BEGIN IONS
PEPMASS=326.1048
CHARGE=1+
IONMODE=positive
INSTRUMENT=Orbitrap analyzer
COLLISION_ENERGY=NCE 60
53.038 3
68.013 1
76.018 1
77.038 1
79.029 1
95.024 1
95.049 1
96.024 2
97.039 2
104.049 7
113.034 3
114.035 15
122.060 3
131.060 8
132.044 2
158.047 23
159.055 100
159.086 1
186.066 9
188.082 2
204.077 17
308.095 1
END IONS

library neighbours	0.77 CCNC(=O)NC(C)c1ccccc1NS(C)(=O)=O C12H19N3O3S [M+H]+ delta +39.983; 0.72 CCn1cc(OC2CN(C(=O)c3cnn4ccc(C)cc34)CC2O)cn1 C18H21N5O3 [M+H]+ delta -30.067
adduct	[M+H]+
neutral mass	325.0975
candidate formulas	C16H12FN5O2 (+0.1 ppm), C12H17F2NO7 (+0.7 ppm), C12H21Cl2F4N (-3.7 ppm), C11H12F5N5O (+4.1 ppm), C12H21Cl2N3O3 (+4.7 ppm); 26 CHNOPSFCl formulas within 5 ppm
formula	C16H12FN5O2
rdbe	13
smiles	Cc1cc(Oc2cncnc2)cc(C(=O)Nc2ccc(F)cn2)n1
name	Auglurant
